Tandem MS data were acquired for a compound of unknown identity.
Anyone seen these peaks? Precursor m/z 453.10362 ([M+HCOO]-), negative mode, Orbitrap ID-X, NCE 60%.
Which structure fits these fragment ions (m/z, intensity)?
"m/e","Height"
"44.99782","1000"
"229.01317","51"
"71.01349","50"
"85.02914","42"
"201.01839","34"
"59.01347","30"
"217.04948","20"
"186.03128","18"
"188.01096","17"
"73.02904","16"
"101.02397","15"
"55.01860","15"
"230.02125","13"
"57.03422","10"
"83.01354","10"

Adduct [M+HCOO]- -> M = 453.10362 - 44.9982 = 408.1054 Da
Neutral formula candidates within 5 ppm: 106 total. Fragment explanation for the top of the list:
C13H13FN10O5 -0.1 ppm, 100%
C15H24F4O4S2 +0.5 ppm, 100%
C19H20O10 -0.6 ppm, 97%
C11H24N2O12S +1.0 ppm, 100%
Parsimony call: C19H20O10 (-0.6 ppm, RDBE 10) beats C13H13FN10O5, which covers the fragments equally but needs more heteroatom kinds.
Key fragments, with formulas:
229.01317 C12H5O5-, loss of C8H16O7
201.01839 C11H5O4-, loss of C9H16O8
85.02914 C4H5O2-, loss of C16H16O10
71.01349 C3H3O2-, loss of C17H18O10
44.99782 CHO2-, loss of C19H20O10
Proposed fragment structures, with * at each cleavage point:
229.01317 *OCc1cc(=O)c2c(O*)c3ccoc3cc2o1
201.01839 *Oc1c2ccoc2cc2oc(*)cc(=O)c12
71.01349 *C(O)C(*)CO
Which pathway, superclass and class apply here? Polyketides; Chromanes; Chromones
Family-level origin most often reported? Apiaceae
Assigned: Khelloside / C19H20O10 / COc1c2ccoc2cc2oc(COC3OC(CO)C(O)C(O)C3O)cc(=O)c12
